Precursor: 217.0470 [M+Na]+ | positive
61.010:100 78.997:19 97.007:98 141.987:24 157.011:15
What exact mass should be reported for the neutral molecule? 194.0579
Formula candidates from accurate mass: C8H12F2OS (+0.4 ppm), C10H10O4 (-0.7 ppm), C5H11ClN4O2 (+3.7 ppm)
Formula: C10H10O4
Which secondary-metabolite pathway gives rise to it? Polyketides; Cyclic polyketides; Phthalide derivatives
Structure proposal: COc1cc2c(c(OC)c1)C(=O)OC2
Proper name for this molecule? 5,7-Dimethoxyphthalide
MS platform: Orbitrap ID-X
CE: 60% (normalized)
